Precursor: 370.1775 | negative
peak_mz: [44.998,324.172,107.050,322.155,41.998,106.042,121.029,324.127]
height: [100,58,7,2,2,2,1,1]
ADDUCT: [M+HCOO]-
CANDIDATE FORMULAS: C10H25FN7O2P (+0.5 ppm), C19H23N3O2 (+0.8 ppm), C16H27ClF3N (+2.7 ppm), C11H27N5O4S (+2.8 ppm), C9H24FN9OS (-4.8 ppm); 15 CHNOPSFCl formulas within 5 ppm
FORMULA: C19H23N3O2
FRAGMENTS: 324.172 C19H22N3O2-, 107.050 C7H7O-
GROUPS: amide; phenol; benzene ring; piperidine; imidazole
SMILES: Cc1ccc(O)cc1C(=O)N1CCCC2c3ncn(C)c3CCC21
INSTRUMENT: Orbitrap ID-X
COLLISION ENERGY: NCE 15/20/60 merged
